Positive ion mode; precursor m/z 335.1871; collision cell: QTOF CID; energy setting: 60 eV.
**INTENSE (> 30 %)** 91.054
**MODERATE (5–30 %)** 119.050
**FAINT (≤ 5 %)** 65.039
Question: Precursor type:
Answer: [M+H]+
Question: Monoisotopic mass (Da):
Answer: 334.1794
Question: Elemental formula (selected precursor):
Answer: C20H23N4O+
Question: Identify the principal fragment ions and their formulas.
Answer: 119.050 C8H7O+; 91.054 C7H7+; 65.039 C5H5+
Question: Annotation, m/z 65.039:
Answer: C5H5+
Question: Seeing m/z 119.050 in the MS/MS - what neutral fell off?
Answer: C12H16N4
Question: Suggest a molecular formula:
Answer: C20H22N4O
Question: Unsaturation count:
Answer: 12
Question: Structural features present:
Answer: amide; nitrile; benzene ring; pyridine
Question: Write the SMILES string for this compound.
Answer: Cc1cccc(C(=O)N2CCCN(c3nc(C)ccc3C#N)CC2)c1
